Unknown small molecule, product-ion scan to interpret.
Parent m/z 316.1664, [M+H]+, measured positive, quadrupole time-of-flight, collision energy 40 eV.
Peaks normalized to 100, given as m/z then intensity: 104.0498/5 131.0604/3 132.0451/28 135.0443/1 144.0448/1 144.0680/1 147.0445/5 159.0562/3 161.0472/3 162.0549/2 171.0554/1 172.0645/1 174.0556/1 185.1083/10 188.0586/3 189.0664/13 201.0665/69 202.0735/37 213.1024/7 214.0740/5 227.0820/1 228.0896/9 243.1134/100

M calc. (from [M+H]+): 316.1664 - 1.0073 = 315.1591 Da
Considering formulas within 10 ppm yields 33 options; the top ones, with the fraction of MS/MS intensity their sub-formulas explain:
C17H21N3O3 +2.6 ppm, 100%
C12H22ClN7O +5.4 ppm, 85%
C10H18FN9O2 +7.5 ppm, 95%
Formula C17H21N3O3 matches the most product ion signal (+2.6 ppm, 9 rings plus double bonds).
Interpreting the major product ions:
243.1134 C14H15N2O2+, loss of C3H7NO
228.0896 C13H12N2O2+, loss of C4H10NO
214.0740 C12H10N2O2+, loss of C5H12NO
213.1024 C13H13N2O+, loss of C4H9NO2
202.0735 C11H10N2O2+, loss of C6H12NO
201.0665 C11H9N2O2+, loss of C6H13NO
189.0664 C10H9N2O2+, loss of C7H13NO
185.1083 C12H13N2+, loss of C5H9NO3
104.0498 C7H6N+, loss of C10H16N2O3
Candidate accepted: CCCC(NC(=O)CC)c1nc(-c2ccc3c(c2)OCO3)c[nH]1, C17H21N3O3.
